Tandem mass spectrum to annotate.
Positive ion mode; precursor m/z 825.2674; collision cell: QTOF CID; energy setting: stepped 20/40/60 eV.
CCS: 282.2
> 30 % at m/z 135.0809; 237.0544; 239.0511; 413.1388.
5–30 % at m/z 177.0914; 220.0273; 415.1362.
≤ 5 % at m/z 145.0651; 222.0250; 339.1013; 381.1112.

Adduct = [2M+H]+
Formula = C21H21ClN4O3
Rdbe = 13
Smiles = COC(=O)CC(NC(=O)c1nc(C)n(-c2ccc(Cl)cc2)n1)c1ccc(C)cc1
